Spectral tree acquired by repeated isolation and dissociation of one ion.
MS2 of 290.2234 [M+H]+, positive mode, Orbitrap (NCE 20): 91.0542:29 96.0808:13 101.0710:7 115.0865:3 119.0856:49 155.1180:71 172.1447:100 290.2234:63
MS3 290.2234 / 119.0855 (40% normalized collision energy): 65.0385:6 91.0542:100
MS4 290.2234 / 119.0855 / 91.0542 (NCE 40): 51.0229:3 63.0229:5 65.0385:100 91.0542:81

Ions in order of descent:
C17H28N3O+, minus C8H17N3O gives C9H11+, minus C2H4 gives C7H7+
1. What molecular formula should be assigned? C17H27N3O
2. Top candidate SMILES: CCC(NC1CCN(CC(=O)NC)CC1)c1ccccc1
